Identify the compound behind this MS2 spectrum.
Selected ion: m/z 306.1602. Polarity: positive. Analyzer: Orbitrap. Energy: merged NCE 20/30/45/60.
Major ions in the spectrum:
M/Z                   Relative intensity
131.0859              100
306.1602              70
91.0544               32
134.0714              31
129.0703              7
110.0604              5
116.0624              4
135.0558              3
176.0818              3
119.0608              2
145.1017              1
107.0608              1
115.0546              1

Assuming [M+H]+, subtracting the adduct gives 306.1602 - 1.0073 = 305.1529 Da for the neutral.
Candidates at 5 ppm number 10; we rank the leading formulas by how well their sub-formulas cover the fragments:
C19H19N3O +0.4 ppm, 99%
C9H17F2N9O +1.7 ppm, 99%
C16H20FN3O2 -3.4 ppm, 99%
C14H19F4N3 +4.6 ppm, 90%
Tied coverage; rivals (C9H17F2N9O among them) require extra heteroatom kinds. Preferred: C19H19N3O, +0.4 ppm, RDBE 12.
Fragment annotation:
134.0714 C7H8N3+, loss of C12H12O
131.0859 C10H11+, loss of C9H9N3O
129.0703 C10H9+, loss of C9H11N3O
116.0624 C9H8+, loss of C10H12N3O
91.0544 C7H7+, loss of C12H13N3O; benzyl/tropylium
Best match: Cc1cccnc1-c1noc(CC2CCCc3ccccc32)n1 [C19H19N3O]
